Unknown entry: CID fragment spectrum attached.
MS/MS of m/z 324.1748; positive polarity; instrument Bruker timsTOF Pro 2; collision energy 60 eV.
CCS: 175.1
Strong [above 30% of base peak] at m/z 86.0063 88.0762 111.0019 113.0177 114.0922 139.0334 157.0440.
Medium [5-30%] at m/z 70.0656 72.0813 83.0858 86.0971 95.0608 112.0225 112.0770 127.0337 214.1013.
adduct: [M+H]+
formula: C16H25N3O2S
smiles: CN1CCOC(CN(C(=O)CC2CCCC2)c2nccs2)C1
